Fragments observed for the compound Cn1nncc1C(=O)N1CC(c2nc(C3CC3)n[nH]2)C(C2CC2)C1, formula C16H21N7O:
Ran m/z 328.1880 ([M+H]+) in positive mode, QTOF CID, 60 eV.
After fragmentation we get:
82.029 | 100.0;
123.080 | 80.9 "C8H11O+";
136.088 | 66.5 "C7H10N3+";
160.088 | 54.7 "C9H10N3+";
186.104 | 52.4 "C11H12N3+";
188.118 | 48.5 "C11H14N3+";
148.088 | 45.2 "C8H10N3+";
68.050 | 43.1
Collision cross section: 180.5
